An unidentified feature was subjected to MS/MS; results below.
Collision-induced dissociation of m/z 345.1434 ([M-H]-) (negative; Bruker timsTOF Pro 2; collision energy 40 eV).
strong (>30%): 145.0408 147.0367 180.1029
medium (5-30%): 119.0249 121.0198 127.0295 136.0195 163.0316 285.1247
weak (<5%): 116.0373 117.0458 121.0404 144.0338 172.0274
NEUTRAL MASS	346.1504
PRECURSOR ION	C16H20F3N2O3-
FRAGMENTS	285.1247 C16H17N2O3-; 163.0316 C8H4FN2O-; 145.0408 C8H5N2O-; 127.0295 C8H3N2-; 119.0249 C6H3N2O-
FORMULA	C16H21F3N2O3
RDBE	6
GROUPS	amide, pyridine, trifluoromethyl
SMILES	CCC1OCCCC1C(=O)NCc1ccncc1OCC(F)(F)F
NAME	2-ethyl-N-{[3-(2,2,2-trifluoroethoxy)pyridin-4-yl]methyl}oxane-3-carboxamide
